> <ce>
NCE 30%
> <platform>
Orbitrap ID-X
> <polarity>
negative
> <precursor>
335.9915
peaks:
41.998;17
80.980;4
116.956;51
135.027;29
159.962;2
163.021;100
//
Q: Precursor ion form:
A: [M-H]-
Q: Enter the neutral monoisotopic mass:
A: 336.9998
Q: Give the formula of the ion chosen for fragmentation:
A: C15H11ClNO2S2-
Q: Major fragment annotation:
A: 163.021 C9H7OS-, 135.027 C8H7S-, 116.956 C4H2ClS-
Q: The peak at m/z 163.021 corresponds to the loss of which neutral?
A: C6H4ClNOS
Q: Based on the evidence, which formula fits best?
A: C15H12ClNO2S2
Q: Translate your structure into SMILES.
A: O=C(NCC(c1ccco1)c1cccs1)c1ccc(Cl)s1
